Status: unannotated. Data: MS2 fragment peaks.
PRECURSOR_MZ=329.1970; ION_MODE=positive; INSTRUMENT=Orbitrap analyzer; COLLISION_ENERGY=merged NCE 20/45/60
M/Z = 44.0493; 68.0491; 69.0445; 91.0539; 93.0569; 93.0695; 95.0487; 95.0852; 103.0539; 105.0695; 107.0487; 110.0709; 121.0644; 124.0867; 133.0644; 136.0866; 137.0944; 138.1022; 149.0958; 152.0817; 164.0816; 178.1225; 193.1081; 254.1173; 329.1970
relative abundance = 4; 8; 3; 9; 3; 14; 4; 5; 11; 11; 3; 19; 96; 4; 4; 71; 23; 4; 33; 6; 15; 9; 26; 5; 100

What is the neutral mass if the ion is [M+H]+? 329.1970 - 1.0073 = 328.1897 Da.
The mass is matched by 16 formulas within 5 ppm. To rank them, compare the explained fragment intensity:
C18H24N4O2 -0.6 ppm, 100%
C15H25FN4O3 -4.1 ppm, 100%
C11H21FN10O +4.1 ppm, 99%
Result: C18H24N4O2 (-0.6 ppm, RDBE 9). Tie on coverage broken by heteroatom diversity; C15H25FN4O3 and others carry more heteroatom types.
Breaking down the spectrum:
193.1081 C9H13N4O+, loss of C9H12O
164.0816 C8H10N3O+, loss of C10H15NO
149.0958 C10H13O+, loss of C8H12N4O
137.0944 C7H11N3+, loss of C11H14NO2
136.0866 C7H10N3+, loss of C11H15NO2
121.0644 C8H9O+, loss of C10H16N4O
110.0709 C5H8N3+, loss of C13H17NO2
Taken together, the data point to CCOc1ccccc1CCNC(=O)C1CCc2nc(C)nn2C1 (C18H24N4O2).
